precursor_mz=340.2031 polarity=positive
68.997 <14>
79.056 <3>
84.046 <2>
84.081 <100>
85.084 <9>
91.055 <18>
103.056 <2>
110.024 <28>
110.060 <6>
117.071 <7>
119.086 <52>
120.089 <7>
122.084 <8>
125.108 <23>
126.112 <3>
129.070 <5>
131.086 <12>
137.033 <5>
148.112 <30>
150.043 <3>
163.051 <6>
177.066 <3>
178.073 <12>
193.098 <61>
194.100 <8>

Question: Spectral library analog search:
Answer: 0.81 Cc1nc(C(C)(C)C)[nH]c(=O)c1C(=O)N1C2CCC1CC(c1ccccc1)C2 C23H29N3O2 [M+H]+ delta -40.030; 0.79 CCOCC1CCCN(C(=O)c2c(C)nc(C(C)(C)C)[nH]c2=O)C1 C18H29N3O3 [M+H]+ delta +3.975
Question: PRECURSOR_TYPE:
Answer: [M+H]+
Question: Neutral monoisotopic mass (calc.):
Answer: 339.1947
Question: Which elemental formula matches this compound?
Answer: C20H25N3O2
Question: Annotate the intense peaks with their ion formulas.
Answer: 193.098 C10H13N2O2+, 178.073 C9H10N2O2+, 148.112 C10H14N+, 131.086 C10H11+, 125.108 C7H13N2+, 122.084 C7H10N2+, 119.086 C9H11+, 91.055 C7H7+
Question: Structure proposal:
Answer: C(=O)(c1c(C)nc(C(C)(C)C)[nH]c1=O)N1CCc2ccccc2CC1
Question: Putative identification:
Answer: 2-tert-butyl-6-methyl-5-(2,3,4,5-tetrahydro-1H-3-benzazepine-3-carbonyl)-3,4-dihydropyrimidin-4-one
Question: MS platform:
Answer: Bruker timsTOF Pro 2
Question: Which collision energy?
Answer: 60 eV
Question: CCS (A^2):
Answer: 183.5
